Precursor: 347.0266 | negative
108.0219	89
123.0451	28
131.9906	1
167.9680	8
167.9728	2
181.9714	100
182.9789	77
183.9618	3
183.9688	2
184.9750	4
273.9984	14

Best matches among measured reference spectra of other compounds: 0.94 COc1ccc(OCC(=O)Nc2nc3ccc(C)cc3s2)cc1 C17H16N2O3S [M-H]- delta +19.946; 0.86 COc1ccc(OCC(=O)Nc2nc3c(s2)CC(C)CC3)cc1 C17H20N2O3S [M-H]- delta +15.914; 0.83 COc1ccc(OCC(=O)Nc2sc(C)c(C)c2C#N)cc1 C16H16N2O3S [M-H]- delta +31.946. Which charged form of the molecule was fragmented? [M-H]-. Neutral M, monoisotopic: 348.0335. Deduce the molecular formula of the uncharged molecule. C16H13ClN2O3S. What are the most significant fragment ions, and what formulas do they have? 182.9789 C7H4ClN2S-; 181.9714 C7H3ClN2S-; 167.9680 C7H3ClNS-; 123.0451 C7H7O2-. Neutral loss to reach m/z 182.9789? C9H8O3. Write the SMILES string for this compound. COc1ccccc1OCC(=O)Nc1nc2ccc(Cl)cc2s1. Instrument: Bruker timsTOF Pro 2. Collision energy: 40 eV. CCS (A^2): 181.4.
